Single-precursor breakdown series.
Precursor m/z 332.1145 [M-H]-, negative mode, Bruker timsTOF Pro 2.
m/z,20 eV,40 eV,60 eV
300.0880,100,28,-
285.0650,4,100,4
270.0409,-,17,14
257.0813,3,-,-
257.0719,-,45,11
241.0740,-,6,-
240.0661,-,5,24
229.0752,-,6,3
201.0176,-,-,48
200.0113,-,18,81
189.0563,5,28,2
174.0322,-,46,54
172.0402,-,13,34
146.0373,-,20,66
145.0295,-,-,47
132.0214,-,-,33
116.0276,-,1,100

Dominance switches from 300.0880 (C16H14NO5-) to 116.0276 (C8H4O-) across the collision energy range.
fragments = 300.0880 C16H14NO5-; 285.0650 C15H11NO5-; 257.0719 C14H11NO4-; 240.0661 C14H10NO3-; 201.0176 C11H5O4-; 200.0113 C11H4O4-; 189.0563 C11H9O3-; 174.0322 C10H6O3-
formula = C17H19NO6
smiles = COC(=O)C(C)(C)NC(=O)Cc1cc(=O)oc2cc(OC)ccc12
